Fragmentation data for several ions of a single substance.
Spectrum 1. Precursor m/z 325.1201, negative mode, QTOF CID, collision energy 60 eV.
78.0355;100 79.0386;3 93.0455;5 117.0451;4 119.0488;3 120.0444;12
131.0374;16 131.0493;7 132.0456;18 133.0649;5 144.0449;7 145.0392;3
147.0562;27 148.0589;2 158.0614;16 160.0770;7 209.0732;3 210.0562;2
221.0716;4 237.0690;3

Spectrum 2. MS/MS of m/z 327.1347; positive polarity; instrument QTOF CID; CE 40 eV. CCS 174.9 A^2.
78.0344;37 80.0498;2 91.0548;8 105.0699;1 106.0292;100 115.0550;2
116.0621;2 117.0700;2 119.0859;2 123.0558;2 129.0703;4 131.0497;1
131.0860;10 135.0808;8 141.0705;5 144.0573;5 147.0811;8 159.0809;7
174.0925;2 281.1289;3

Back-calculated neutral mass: 326.1274 from 325.1201 as [M-H]-, 326.1274 from 327.1347 as [M+H]+.
1. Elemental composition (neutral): C18H18N2O4
2. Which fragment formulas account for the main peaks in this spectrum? from the [M+H]+ precursor, 135.0808 C9H11O+; 131.0860 C10H11+; 106.0292 C6H4NO+; 91.0548 C7H7+; 78.0344 C5H4N+
3. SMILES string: COc1ccc2c(c1)N(C(=O)c1ccnc(C(=O)O)c1)CCCC2
